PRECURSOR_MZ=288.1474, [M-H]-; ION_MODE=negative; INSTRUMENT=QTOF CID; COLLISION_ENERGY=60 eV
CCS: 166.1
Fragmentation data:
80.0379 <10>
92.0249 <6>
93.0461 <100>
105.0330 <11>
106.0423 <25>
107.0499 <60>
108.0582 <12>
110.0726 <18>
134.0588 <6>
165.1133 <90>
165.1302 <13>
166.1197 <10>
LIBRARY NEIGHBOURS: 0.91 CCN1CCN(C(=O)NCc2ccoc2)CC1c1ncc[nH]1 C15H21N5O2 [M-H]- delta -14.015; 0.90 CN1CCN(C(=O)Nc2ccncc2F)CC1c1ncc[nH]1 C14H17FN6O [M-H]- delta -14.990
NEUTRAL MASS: 289.1539
FORMULA: C14H19N5O2
PRECURSOR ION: C14H18N5O2-
FRAGMENTS: 165.1133 C8H13N4-, 110.0726 C5H8N3-, 108.0582 C5H6N3-, 106.0423 C5H4N3-, 93.0461 C5H5N2-, 92.0249 C4H2N3-, 80.0379 C4H4N2-
RDBE: 8
SMILES: C(=O)(NCc1ccoc1)N1CCN(C)C(c2ncc[nH]2)C1
